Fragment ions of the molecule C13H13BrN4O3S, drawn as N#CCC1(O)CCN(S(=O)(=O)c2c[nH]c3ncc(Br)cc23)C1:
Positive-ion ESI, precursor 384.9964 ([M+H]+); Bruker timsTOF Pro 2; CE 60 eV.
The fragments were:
m/z 68.0503 : 6.8 (C4H6N+) | 90.0345 : 7.0 (C6H4N+) | 106.0529 : 6.7 (C6H6N2+) | 116.0376 : 13.5 (C7H4N2+) | 117.0451 : 26.3 (C7H5N2+) | 118.0531 : 40.3 (C7H6N2+) | 155.9441 : 19.9 | 168.9541 : 6.2 | 194.9556 : 14.2 (C7H4BrN2+) | 195.9630 : 100.0 (C7H5BrN2+) | 210.9506 : 85.0 | 212.9663 : 19.3
CCS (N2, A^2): 175.8
